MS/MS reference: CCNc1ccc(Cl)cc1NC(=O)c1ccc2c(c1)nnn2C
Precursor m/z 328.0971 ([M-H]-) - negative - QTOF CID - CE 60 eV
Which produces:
MZ	RA	Ion
88.018	0.03	C6H2N-
89.028	0.40	C6H3N-
90.036	0.54	C6H4N-
115.029	0.03	C7H3N2-
115.032	0.03
130.016	0.03
131.026	0.60	C7H3N2O-
151.007	0.55	C7H4ClN2-
165.022	0.06	C8H6ClN2-
165.992	0.08
165.996	0.05
167.002	1.00	C7H4ClN2O-
190.053	0.05
218.073	0.70
226.030	0.13
239.025	0.18
241.017	0.08
252.031	0.03
254.050	0.30
255.058	0.03
CCS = 182.2
